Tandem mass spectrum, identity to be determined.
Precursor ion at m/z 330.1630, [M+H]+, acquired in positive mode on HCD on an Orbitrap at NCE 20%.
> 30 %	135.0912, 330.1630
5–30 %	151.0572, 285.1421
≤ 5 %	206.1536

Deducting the [M+H]+ adduct from the precursor gives 330.1630 - 1.0073 = 329.1557 Da.
For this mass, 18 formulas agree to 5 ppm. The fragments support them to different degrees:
C10H19N9O4 -0.8 ppm, 98%
C18H23N3OS -1.4 ppm, 100%
C11H20FN9S +3.3 ppm, 90%
C15H24FN3O2S -4.9 ppm, 100%
Fragment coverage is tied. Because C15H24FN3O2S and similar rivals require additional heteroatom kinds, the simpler C18H23N3OS is chosen (-1.4 ppm; RDBE 9).
Fragments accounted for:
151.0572 C9H11S+, loss of C9H13N3O
135.0912 C8H11N2+, loss of C10H13NOS
Note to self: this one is C1CCC(C(=O)NCc2cc(C3CC3)n(C)n2)(c2cccs2)C1, C18H23N3OS.
